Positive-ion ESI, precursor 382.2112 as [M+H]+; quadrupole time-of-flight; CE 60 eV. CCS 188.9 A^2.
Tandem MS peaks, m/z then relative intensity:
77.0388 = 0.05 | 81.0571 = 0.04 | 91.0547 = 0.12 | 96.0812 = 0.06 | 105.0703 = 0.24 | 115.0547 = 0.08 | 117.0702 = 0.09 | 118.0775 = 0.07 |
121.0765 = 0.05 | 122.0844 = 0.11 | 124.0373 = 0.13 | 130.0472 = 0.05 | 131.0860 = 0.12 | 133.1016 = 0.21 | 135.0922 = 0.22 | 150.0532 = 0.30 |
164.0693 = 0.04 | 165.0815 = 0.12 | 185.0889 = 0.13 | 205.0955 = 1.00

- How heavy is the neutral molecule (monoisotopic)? 381.2028
- Can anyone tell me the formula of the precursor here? C20H27F3N3O+
- Assign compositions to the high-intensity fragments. 205.0955 C9H12F3N2+, 185.0889 C9H11F2N2+, 135.0922 C8H11N2+, 133.1016 C10H13+, 105.0703 C8H9+
- m/z 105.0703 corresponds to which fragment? C8H9+
- Anyone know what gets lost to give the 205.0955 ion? C11H15NO
- Diagnostic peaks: 91.0547 = benzyl/tropylium
- Anyone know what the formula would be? C20H26F3N3O
- In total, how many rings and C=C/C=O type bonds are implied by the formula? 8
- What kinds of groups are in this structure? amide, benzene ring, pyrazole, trifluoromethyl
- Can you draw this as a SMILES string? Cc1cc(C)cc(CCNC(=O)C(C)c2c(C)nn(CC(F)(F)F)c2C)c1
